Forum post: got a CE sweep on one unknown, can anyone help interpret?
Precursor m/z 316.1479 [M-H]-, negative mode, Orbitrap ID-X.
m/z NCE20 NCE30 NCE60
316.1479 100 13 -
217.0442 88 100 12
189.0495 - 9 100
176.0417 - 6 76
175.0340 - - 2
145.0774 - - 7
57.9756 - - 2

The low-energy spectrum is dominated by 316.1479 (C17H22N3OS-), the high-energy spectrum by 189.0495 (C10H9N2S-).
fragments	217.0442 C11H9N2OS-; 189.0495 C10H9N2S-; 176.0417 C9H8N2S-
formula	C17H23N3OS
smiles	Cc1cc2nc(SCC(=O)N3CCCCCC3)[nH]c2cc1C
